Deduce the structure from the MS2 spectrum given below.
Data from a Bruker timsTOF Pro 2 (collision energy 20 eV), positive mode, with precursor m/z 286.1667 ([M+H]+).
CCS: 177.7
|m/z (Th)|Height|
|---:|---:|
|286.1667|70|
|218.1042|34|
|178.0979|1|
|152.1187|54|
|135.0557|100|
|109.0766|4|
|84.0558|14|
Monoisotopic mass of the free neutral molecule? 285.1590. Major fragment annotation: 218.1042 C10H12N5O+; 152.1187 C8H14N3+; 135.0557 C7H7N2O+; 109.0766 C6H9N2+; 84.0558 C3H6N3+. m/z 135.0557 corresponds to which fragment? C7H7N2O+. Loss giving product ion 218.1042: C5H8. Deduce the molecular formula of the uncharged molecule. C15H19N5O. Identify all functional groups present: urea, pyridine, pyrazole. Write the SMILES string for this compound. O=C(NCc1ccncc1)Nc1ccnn1C1CCCC1.
